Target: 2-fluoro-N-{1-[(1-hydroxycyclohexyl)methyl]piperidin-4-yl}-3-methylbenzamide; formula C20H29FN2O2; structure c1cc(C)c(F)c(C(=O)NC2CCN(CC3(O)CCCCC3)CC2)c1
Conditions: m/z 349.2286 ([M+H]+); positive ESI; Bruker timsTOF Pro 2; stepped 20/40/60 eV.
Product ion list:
LARGE, > 30 %:
137.040 [C8H6FO+] 331.218 [C20H28FN2O+] 349.230 [C20H30FN2O2+]
MEDIUM, 5–30 %:
95.086 [C7H11+] 109.045 [C7H6F+] 126.128 [C8H16N+] 178.160 206.098 [C12H13FNO+] 220.114 [C13H15FNO+]
SMALL, ≤ 5 %:
67.054 [C5H7+] 84.081 [C5H10N+] 93.070 [C7H9+] 124.112 [C8H14N+] 135.117 [C10H15+] 192.082 [C11H11FNO+] 196.170 [C12H22NO+] 237.140 [C13H18FN2O+]
Ion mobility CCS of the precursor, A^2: 186.6
